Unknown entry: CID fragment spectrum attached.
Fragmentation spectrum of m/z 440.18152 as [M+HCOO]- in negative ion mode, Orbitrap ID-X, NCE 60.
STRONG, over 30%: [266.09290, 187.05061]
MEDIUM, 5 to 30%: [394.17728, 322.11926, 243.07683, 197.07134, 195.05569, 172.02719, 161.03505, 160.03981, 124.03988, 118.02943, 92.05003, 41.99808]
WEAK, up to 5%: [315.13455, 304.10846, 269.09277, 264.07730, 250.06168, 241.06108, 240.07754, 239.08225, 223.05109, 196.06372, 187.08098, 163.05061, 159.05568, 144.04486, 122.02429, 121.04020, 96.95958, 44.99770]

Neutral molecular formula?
C22H25N3O4
Predicted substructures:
amide, benzene ring, pyridine
Translate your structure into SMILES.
CCOC1CC(NC(=O)c2cccc(NC(=O)c3cccnc3)c2)C12CCCO2
